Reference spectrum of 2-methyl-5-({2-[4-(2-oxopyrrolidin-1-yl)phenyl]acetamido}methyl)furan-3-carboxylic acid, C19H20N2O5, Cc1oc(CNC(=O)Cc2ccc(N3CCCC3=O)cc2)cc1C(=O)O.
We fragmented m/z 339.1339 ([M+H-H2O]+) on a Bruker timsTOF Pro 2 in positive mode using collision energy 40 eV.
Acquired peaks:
**big peaks (above 30% of base peak)** 174.092
**mid-size peaks (5-30%)** 106.066 110.060 120.045 121.029 123.044 131.086 139.039 172.076 200.071
**small peaks (below 5%)** 92.050 97.029 138.055 201.103 202.086
